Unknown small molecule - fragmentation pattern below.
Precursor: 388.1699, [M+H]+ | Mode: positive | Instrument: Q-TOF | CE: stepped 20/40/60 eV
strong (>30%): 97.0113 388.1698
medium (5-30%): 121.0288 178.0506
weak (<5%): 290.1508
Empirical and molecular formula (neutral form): C20H25N3O3S. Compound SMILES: NC(=O)COc1ccc(C(=O)NCC2CCN(Cc3cccs3)CC2)cc1.
